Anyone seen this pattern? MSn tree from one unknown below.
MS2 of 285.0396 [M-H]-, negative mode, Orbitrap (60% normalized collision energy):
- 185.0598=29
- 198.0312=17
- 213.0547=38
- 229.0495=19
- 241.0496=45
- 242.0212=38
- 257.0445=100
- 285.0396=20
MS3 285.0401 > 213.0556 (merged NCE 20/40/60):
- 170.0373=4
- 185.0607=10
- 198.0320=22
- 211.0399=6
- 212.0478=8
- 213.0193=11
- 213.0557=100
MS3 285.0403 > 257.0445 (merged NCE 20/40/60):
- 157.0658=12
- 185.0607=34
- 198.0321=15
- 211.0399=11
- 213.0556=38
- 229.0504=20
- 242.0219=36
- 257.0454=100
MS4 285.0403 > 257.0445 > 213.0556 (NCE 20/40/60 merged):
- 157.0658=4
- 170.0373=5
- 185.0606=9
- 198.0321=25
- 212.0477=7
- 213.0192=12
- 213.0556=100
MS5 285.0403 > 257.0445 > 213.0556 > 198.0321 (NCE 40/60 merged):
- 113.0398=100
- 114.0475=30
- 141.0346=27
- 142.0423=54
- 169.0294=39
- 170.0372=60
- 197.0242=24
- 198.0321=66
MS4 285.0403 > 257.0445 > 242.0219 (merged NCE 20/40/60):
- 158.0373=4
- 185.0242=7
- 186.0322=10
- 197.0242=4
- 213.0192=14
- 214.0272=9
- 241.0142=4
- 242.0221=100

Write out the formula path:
C15H9O6- -(C2O3)-> C13H9O3-
C15H9O6- -(CO)-> C14H9O5- -(CO2)-> C13H9O3- -(CH3)-> C12H6O3-
C15H9O6- -(CO)-> C14H9O5- -(CH3)-> C13H6O5-
Anyone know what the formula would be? C15H10O6
Pathway, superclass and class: Polyketides; Polycyclic aromatic polyketides
Structure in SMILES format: Cc1c(O)cc2c(c1O)C(=O)c1ccc(O)c(O)c1C2=O
Substance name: 3-hydroxymorindone
Typical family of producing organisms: Rubiaceae
